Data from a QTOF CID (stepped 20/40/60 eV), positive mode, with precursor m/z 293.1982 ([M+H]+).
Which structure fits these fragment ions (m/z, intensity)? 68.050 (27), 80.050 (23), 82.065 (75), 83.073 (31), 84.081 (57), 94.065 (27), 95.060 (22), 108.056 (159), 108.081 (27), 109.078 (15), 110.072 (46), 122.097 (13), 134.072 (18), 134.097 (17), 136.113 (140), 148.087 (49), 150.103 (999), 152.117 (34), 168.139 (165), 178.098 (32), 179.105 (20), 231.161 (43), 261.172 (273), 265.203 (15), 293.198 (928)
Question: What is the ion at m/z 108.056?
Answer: C5H6N3+
Question: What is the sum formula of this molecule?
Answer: C15H24N4O2
Question: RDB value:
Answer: 6
Question: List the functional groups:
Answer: lactam; methoxy; tertiary amine; piperidine; pyrazole
Question: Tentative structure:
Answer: c1c(N2CCCC(N3CCCC(OC)C3)C2=O)cnn1C
